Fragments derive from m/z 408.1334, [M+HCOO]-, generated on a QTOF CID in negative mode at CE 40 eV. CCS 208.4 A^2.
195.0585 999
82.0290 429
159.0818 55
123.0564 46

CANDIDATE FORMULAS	C18H22ClN3O3 (+0.6 ppm), C12H24ClF2N3O5 (-5.7 ppm), C10H23F2N5O5S (-9.9 ppm); 86 CHNOPSFCl formulas within 10 ppm
FORMULA	C18H22ClN3O3
SMILES	Cc1cc(CNC(=O)NCC2(c3ccc(Cl)cc3)CCOCC2)no1
NAME	1-{[4-(4-chlorophenyl)oxan-4-yl]methyl}-3-[(5-methyl-1,2-oxazol-3-yl)methyl]urea
